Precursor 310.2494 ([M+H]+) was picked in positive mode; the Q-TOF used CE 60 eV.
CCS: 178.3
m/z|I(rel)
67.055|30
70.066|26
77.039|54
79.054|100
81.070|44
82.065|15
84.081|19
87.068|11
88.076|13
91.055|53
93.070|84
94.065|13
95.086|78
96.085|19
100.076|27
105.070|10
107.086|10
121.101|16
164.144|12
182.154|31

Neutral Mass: 309.2416
Fragments: 182.154 C11H20NO+; 95.086 C7H11+; 93.070 C7H9+; 91.055 C7H7+; 81.070 C6H9+; 79.054 C6H7+; 77.039 C6H5+; 67.055 C5H7+
Formula: C17H31N3O2
Smiles: N(C)(CC(=O)N1CCN(C)CC1)CC1CCC2(CCCC2)O1
